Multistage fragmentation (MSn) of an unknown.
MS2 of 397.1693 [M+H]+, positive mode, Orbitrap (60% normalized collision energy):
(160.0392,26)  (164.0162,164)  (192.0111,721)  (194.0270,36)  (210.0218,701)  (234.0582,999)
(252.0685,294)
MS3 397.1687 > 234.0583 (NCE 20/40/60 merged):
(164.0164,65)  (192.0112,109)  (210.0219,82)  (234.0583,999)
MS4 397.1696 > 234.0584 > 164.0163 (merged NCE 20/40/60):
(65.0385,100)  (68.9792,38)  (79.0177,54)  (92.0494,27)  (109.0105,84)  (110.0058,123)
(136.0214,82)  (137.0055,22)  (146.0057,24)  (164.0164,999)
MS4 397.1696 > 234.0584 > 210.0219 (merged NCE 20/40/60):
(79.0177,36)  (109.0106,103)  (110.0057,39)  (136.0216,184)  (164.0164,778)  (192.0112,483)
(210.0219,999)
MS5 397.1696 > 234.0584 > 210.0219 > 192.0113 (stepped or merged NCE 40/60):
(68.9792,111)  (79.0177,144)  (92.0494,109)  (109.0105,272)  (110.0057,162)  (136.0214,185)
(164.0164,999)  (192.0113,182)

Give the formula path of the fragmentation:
C21H25N4O2S+ -(C9H13N3)-> C12H12NO2S+ -(C4H6O)-> C8H6NOS+
FORMULA: C21H24N4O2S
NAME: 2-METHYL-5-PROPYL-3-[4-(PYRIDIN-2-YL)PIPERAZINE-1-CARBONYL]-4H,5H-THIENO[3,2-C]PYRIDIN-4-ONE
SMILES: CCCn1ccc2sc(C)c(C(=O)N3CCN(c4ccccn4)CC3)c2c1=O
